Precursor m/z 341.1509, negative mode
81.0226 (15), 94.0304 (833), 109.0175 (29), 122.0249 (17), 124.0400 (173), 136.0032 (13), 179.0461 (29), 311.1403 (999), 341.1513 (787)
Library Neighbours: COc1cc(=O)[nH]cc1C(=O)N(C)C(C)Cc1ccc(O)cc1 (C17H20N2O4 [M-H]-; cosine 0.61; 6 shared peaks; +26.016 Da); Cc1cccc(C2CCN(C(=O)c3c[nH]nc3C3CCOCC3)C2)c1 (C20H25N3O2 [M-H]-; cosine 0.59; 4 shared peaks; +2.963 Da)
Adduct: [M-H]-
Neutral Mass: 342.1580
Candidate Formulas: C11H24ClFN6O3 (-0.2 ppm), C19H22N2O4 (+0.6 ppm), C17H19FN6O (-6.6 ppm); 58 CHNOPSFCl formulas within 10 ppm
Formula: C19H22N2O4
Fragments: 311.1403 C18H19N2O3-, 124.0400 C6H6NO2-, 94.0304 C5H4NO-
Smiles: COc1cc(=O)[nH]cc1C(=O)N1CCCC(CO)(c2ccccc2)C1
Instrument: Bruker timsTOF Pro 2
Collision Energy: stepped 20/40/60 eV
Ccs: 188.0
